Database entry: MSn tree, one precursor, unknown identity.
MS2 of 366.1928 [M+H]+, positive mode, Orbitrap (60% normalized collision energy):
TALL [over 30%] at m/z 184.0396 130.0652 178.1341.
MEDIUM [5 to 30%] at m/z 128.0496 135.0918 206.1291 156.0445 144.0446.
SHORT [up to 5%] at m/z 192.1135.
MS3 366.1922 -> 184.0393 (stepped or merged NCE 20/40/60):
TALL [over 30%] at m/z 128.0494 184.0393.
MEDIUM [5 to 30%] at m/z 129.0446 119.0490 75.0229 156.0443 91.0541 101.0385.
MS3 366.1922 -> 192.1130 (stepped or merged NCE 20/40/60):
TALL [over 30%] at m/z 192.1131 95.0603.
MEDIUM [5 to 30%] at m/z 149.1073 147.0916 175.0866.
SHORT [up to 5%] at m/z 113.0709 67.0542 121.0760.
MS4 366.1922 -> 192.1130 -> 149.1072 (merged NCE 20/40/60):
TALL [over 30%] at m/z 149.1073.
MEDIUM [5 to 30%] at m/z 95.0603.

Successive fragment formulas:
C20H24N5O2+ -(C9H18N4)-> C11H6NO2+
C20H24N5O2+ -(C10H10N2O)-> C10H14N3O+ -(CHNO)-> C9H13N2+
Formula	C20H23N5O2
Smiles	Cc1cc(C2CCCN(C(=O)Cn3cc(C(N)=O)c4ccccc43)C2)n[nH]1
